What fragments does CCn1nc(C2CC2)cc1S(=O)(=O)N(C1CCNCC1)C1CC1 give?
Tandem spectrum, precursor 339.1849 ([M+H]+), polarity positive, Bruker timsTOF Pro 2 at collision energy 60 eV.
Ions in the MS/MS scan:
# Mass|int|annotation
67.0549|2|C5H7+
79.0546|2|C6H7+
80.0510|12|C5H6N+
81.0582|6|C5H7N+
82.0538|3|
82.0668|13|C5H8N+
84.0820|100|C5H10N+
97.0895|3|C6H11N+
105.0458|3|C6H5N2+
107.0613|13|C6H7N2+
108.0688|9|C6H8N2+
109.0785|2|
111.0927|6|C6H11N2+
155.0277|13|C6H7N2OS+
171.0218|8|C6H7N2O2S+
CCS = 182.2
